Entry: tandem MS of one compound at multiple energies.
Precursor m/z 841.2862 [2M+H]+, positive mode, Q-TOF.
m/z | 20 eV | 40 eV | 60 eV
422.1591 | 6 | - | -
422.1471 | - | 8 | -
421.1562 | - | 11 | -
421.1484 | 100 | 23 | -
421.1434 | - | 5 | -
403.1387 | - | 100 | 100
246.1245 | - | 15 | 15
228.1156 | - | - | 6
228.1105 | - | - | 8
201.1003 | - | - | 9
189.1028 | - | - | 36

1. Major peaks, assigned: 421.1484 C20H20F3N4O3+; 189.1028 C11H13N2O+
2. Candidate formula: C20H19F3N4O3
3. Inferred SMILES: O=C(CNc1ccccc1N1CCCC1=O)NCC(=O)Nc1ccc(F)c(F)c1F
